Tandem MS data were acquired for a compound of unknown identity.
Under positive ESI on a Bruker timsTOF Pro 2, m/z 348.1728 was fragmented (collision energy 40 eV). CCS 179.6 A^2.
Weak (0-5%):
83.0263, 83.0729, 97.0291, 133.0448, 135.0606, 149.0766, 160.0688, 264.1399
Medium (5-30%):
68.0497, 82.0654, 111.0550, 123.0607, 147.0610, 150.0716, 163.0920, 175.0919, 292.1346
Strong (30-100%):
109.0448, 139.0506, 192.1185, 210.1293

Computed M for [M+H]+: 348.1728 - 1.0073 = 347.1655
52 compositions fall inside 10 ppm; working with C18H22FN3O3 (+2.9 ppm; RDBE 9).
Top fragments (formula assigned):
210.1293 C12H17FNO+, loss of C6H6N2O2
192.1185 C12H15FN+, loss of C6H8N2O3
147.0610 C10H8F+, loss of C8H15N3O3
139.0506 C6H7N2O2+, loss of C12H16FNO
109.0448 C7H6F+, loss of C11H17N3O3; fluorobenzyl
Substructures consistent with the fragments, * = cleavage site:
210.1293 *N1CCC(CO)(Cc2ccc(F)cc2)C1
192.1185 *CC1(Cc2ccc(F)cc2)CCN(*)C1
139.0506 *C(=O)CCc1nc(C)no1
109.0448 *Cc1ccc(F)cc1
Assigned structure Cc1noc(CCC(=O)N2CCC(CO)(Cc3ccc(F)cc3)C2)n1; molecular formula C18H22FN3O3.
The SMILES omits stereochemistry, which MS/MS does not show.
